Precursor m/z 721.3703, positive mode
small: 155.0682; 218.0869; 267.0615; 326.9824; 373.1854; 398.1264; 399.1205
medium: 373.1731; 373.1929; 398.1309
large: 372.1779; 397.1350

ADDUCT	[2M+Na]+
NEUTRAL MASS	349.1903
FORMULA	C20H23N5O
RDBE	12
SMILES	Cc1nnc(-c2cccc(C#N)c2)n1CC(=O)N(C1CC1)C(C)C1CC1
INSTRUMENT	Bruker timsTOF Pro 2
COLLISION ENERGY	60 eV
CCS	255.8
